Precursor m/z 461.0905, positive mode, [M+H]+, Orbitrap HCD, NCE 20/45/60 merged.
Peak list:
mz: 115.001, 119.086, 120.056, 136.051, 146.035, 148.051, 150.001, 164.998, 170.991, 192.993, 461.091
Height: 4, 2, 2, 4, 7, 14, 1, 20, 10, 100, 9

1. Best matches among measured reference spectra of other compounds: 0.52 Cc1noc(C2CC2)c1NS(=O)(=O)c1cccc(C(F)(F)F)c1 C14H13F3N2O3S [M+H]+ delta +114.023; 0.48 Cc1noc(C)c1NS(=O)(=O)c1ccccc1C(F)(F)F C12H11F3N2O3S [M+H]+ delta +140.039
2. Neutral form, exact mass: 460.0817
3. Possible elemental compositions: C16H26Cl2N2O7S (-1.2 ppm), C21H15F3N4O3S (+3.3 ppm), C11H19ClF5N6O4P (+3.9 ppm), C14H16ClF2N10O2P (-4.3 ppm); 208 CHNOPSFCl formulas within 5 ppm
4. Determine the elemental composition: C21H15F3N4O3S
5. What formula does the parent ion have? C21H16F3N4O3S+
6. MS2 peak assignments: 192.993 C7H4F3OS+; 170.991 C7H4FO2S+; 148.051 C7H6N3O+; 146.035 C7H4N3O+
7. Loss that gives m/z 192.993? C14H12N4O2
8. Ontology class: Benzenoids > Benzene and substituted derivatives > Trifluoromethylbenzenes
9. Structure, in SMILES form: O=C(NCc1ccc(S(=O)(=O)c2cccc(C(F)(F)F)c2)cc1)c1cnc2[nH]ncc2c1
